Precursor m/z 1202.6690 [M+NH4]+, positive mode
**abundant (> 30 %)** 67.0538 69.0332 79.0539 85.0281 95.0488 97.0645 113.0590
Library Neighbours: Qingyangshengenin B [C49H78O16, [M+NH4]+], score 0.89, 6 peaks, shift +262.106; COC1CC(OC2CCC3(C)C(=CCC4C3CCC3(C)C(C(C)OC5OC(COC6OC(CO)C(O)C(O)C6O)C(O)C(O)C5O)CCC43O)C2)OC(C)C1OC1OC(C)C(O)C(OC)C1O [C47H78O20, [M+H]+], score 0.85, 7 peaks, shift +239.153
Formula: C60H96O23
Np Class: Terpenoids / Steroids / Pregnane steroids
Name: Hoodigoside G
Smiles: CC=C(C)C(=O)OC1CC2C(CC=C3CC(OC4CC(OC)C(OC5CC(OC)C(OC6OC(C)C(OC7CC(OC)C(OC8OC(CO)C(O)C(O)C8O)C(C)O7)C(OC)C6O)C(C)O5)C(C)O4)CCC32C)C2(O)CCC(C(C)=O)C12C
Instrument: Orbitrap ID-X
Collision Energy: NCE 60%
